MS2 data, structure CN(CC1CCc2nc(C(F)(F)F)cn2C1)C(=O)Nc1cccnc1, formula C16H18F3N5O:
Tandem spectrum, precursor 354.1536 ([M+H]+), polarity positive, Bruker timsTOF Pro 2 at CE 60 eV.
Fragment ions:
S (>30%)	121.041 [C6H5N2O+]
M (5-30%)	78.034 [C5H4N+]	183.074
W (<5%)	84.081 [C5H10N+]	93.045 [C5H5N2+]	94.030 [C5H4NO+]	143.042	149.033 [C5H4F3N2+]	163.068	168.050	171.073 [C8H9F2N2+]	203.079 [C9H10F3N2+]
